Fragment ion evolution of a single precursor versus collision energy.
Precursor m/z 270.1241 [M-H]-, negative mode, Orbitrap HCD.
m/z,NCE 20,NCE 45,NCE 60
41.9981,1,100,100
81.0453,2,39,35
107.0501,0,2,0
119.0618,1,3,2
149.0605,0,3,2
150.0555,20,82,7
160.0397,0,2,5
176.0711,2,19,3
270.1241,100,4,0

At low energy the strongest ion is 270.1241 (C15H16N3O2-), but at high energy 41.9981 (CNO-) outgrows it.
Q: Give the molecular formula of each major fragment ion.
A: 176.0711 C10H10NO2-, 150.0555 C8H8NO2-, 81.0453 C4H5N2-, 41.9981 CNO-
Q: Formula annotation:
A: C15H17N3O2
Q: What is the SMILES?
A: COc1cccc(C(=O)NC2CCc3nc[nH]c3C2)c1
